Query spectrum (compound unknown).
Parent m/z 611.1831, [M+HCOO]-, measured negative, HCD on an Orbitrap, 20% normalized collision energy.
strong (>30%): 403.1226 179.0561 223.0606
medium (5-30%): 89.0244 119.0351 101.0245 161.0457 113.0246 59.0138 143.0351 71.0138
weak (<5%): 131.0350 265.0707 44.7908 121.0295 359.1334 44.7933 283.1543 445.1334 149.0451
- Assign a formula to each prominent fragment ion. 223.0606 C11H11O5-; 179.0561 C6H11O6-; 161.0457 C6H9O5-; 119.0351 C4H7O4-; 113.0246 C5H5O3-; 101.0245 C4H5O3-; 89.0244 C3H5O3-; 59.0138 C2H3O2-
- Which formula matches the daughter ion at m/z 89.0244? C3H5O3-
- Characteristic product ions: 113.0246 = hexuronic-acid or hexose ring fragment; 59.0138 = acetate or sugar cross-ring ion
- Suggest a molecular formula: C23H34O16
- Biosynthetic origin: Terpenoids; Monoterpenoids
- Substructure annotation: ester, alcohol, methoxy, glycoside
- Top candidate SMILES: CC=C1C(OC2OC(CO)C(O)C(O)C2O)OC=C(C(=O)OC)C1CC(=O)OC1OC(CO)C(O)C(O)C1O
- Best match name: Methyl glucooleoside
- Top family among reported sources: Oleaceae
